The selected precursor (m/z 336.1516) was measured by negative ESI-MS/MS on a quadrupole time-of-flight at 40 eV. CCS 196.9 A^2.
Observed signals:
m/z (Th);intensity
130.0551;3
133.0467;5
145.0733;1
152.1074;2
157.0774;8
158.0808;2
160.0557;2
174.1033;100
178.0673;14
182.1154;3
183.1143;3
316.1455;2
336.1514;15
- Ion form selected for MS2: [M-H]-
- Candidate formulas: C20H20FN3O (-0.5 ppm), C12H22ClF2N7 (-1.3 ppm), C16H29Cl2NO2 (+4.0 ppm), C9H22F3N5O5 (+4.7 ppm); 38 CHNOPSFCl formulas within 10 ppm
- Elemental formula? C20H20FN3O
- Key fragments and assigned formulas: 178.0673 C10H9FNO-, 174.1033 C10H12N3-, 157.0774 C10H9N2-, 133.0467 C9H6F-
- Which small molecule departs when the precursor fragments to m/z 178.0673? C10H10N2
- In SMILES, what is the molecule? O=C(NCCCc1nc2ccccc2[nH]1)C1CC1c1ccc(F)cc1
